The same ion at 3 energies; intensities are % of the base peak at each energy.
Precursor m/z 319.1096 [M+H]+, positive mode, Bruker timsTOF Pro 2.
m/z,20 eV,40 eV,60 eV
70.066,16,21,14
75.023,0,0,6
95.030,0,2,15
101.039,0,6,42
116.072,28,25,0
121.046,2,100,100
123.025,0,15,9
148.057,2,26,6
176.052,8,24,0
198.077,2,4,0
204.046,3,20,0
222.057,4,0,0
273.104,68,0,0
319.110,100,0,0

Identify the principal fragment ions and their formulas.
273.104 C15H14FN2O2+; 204.046 C11H7FNO2+; 176.052 C10H7FNO+; 148.057 C9H7FN+; 116.072 C5H10NO2+; 95.030 C6H4F+; 70.066 C4H8N+
Molecular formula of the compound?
C16H15FN2O4
SMILES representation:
O=C(O)C1CCCN1C(=O)Cc1coc(-c2ccc(F)cc2)n1
Exam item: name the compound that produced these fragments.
1-{2-[2-(4-fluorophenyl)-1,3-oxazol-4-yl]acetyl}pyrrolidine-2-carboxylic acid
